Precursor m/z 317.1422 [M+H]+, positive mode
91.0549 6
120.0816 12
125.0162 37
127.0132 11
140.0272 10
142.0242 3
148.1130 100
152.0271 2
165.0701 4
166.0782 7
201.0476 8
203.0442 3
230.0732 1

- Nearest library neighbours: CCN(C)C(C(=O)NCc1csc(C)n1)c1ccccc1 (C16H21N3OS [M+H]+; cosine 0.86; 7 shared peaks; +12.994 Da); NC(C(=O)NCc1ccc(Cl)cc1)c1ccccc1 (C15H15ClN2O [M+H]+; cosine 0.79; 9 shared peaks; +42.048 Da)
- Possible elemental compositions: C10H23Cl2FN6 (+1.3 ppm), C18H21ClN2O (+2.2 ppm), C9H17FN10S (+2.2 ppm), C16H25FOS2 (+5.8 ppm); 46 CHNOPSFCl formulas within 10 ppm
- Anyone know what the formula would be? C18H21ClN2O
- Canonical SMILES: c1cc(CNC(=O)C(c2ccccc2)N(C)CC)ccc1Cl
- Instrument: Bruker timsTOF Pro 2
- CE: 40 eV
- CCS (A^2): 176.9
